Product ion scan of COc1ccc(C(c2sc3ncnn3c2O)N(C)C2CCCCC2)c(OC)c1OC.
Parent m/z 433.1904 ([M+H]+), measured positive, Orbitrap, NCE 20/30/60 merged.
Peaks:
+ up to 5%: 55.054 [C4H7+]; 159.044; 192.077; 148.051; 276.043 [C12H10N3O3S+]; 147.043 [C9H7O2+]; 433.190 [C21H29N4O4S+]
++ 5 to 30%: 292.074 [C13H14N3O3S+]; 177.054 [C10H9O3+]; 191.070 [C11H11O3+]; 205.049; 262.027; 234.045; 220.072; 83.085 [C6H11+]; 277.051; 176.046; 259.040
+++ over 30%: 320.070 [C14H14N3O4S+]; 114.127 [C7H16N+]
